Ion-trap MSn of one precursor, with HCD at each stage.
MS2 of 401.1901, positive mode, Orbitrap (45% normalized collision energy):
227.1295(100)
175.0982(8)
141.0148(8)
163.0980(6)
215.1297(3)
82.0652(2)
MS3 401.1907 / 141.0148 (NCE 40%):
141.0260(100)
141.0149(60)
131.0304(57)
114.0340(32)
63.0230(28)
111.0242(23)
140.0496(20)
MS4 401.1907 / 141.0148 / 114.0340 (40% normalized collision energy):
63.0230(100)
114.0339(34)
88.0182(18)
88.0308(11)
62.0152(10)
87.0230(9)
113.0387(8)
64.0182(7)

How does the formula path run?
C20H23F2N6O+, minus C13H20N6 gives C7H3F2O+
Which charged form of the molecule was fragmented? [M+H]+. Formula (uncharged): C20H22F2N6O. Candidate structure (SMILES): c12c(CC)c[nH]c1ncnc2N1CCC(N)(CNC(=O)c2ccc(F)cc2F)C1.
